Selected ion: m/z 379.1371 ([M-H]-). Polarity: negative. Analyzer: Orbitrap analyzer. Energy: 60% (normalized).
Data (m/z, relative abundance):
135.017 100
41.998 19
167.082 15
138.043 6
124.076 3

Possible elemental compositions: C20H22F2O5 (+2.2 ppm), C9H26Cl2N8O4 (-2.7 ppm), C18H19F3N4O2 (-4.3 ppm); 54 CHNOPSFCl formulas within 5 ppm
Elemental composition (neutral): C18H19F3N4O2
Key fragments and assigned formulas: 167.082 C8H11N2O2-; 135.017 C4H2F3N2-; 41.998 CNO-
What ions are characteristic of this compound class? 41.998 = cyanate
Substructures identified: amide, benzene ring, pyrazole, trifluoromethyl
Resolved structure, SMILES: CNC(=O)C1(NC(=O)c2cccc(-n3nccc3C(F)(F)F)c2)CCCC1
